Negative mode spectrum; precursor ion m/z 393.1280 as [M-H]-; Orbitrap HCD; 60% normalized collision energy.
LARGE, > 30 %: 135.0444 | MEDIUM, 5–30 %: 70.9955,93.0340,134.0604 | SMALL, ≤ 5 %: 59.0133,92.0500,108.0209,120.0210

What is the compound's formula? C22H22N2O3S. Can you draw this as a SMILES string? CC(=O)c1ccc(OCC(=O)NCc2sc(-c3ccccc3C)nc2C)cc1.
